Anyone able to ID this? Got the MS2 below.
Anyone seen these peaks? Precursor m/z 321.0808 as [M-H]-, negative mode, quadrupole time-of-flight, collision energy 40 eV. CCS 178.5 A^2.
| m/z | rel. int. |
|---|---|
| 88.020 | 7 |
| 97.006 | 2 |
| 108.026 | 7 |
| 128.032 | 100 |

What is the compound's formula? C14H12F2N4O3. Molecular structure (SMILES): O=C(NCc1nc(C2CC2)no1)C(=O)Nc1cc(F)cc(F)c1. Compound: N-[(3-cyclopropyl-1,2,4-oxadiazol-5-yl)methyl]-N'-(3,5-difluorophenyl)ethanediamide.
